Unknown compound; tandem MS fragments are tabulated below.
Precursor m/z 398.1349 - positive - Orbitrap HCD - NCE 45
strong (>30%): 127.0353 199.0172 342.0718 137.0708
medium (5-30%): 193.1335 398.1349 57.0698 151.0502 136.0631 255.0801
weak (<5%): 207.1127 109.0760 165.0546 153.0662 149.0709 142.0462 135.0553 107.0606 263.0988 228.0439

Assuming [M+H]+, what neutral mass results? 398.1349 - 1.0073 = 397.1276 Da.
Elemental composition C18H21F2N3O3S (+1.1 ppm, RDBE 9), picked from 69 formulas within 5 ppm.
Assign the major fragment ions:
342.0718 C14H14F2N3O3S+, loss of butene (C4H8)
199.0172 C7H7N2O3S+, loss of C11H15F2N
193.1335 C11H17N2O+, loss of C7H5F2NO2S
137.0708 C7H9N2O+, loss of C11H13F2NO2S
127.0353 C7H5F2+, loss of C11H17N3O3S
Substructure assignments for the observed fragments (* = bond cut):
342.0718 *N1CCn2cc(S(=O)(=O)NCc3ccc(F)cc3F)cc2C1=O
199.0172 *N1CCn2cc(S(*)(=O)=O)cc2C1=O
193.1335 *c1cc2n(c1)CCN(CC(C)C)C2=O
137.0708 *c1cc2n(c1)CCN(*)C2=O
Conclusion: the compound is CC(C)CN1CCn2cc(S(=O)(=O)NCc3ccc(F)cc3F)cc2C1=O, formula C18H21F2N3O3S.
